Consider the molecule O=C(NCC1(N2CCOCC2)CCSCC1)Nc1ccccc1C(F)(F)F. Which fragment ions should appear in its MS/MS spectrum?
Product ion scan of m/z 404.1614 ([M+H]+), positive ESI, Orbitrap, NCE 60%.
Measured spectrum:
mz,intensity,formula
67.0540,53,
79.0538,446,C6H7+
85.0102,201,C4H5S+
88.0753,484,C4H10NO+
102.0369,125,
113.0415,999,C6H9S+
130.0682,233,C6H12NS+
142.0461,113,C7H6F2N+
